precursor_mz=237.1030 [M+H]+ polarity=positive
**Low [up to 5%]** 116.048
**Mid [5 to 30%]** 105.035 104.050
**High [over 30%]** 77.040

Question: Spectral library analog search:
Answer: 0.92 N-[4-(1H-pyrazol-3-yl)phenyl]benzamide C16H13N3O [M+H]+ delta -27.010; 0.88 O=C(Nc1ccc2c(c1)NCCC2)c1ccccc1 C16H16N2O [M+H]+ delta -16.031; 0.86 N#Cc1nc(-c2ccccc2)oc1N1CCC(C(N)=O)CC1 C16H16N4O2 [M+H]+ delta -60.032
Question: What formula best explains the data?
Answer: C15H12N2O
Question: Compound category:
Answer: Organoheterocyclic compounds > Indoles and derivatives > Indoles
Question: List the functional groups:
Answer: amide; benzene ring; indole
Question: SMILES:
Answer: O=C(Nc1ccc2[nH]ccc2c1)c1ccccc1
Question: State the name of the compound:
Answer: N-(1H-indol-5-yl)benzamide
Question: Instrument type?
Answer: Bruker timsTOF Pro 2
Question: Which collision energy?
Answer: 60 eV
Question: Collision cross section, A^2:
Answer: 153.9
